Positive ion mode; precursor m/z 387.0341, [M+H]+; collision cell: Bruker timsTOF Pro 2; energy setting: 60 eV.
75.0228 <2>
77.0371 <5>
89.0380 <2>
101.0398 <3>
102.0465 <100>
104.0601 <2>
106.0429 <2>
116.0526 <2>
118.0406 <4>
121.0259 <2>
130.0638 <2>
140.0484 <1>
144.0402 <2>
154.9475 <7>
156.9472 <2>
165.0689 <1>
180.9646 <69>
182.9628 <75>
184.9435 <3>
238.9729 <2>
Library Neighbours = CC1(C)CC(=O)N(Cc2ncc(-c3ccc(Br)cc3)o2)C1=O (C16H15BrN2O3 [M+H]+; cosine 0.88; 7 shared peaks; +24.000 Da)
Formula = C18H15BrN2O3
Fragments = 154.9475 C6H4Br+; 118.0406 C8H6O+; 77.0371 C6H5+
Diagnostic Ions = 77.0371 = phenyl
Groups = amide, benzene ring, aryl bromide
Smiles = CNC(=O)c1cccc(OCc2ncc(-c3ccccc3Br)o2)c1
Name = 3-{[5-(2-bromophenyl)-1,3-oxazol-2-yl]methoxy}-N-methylbenzamide
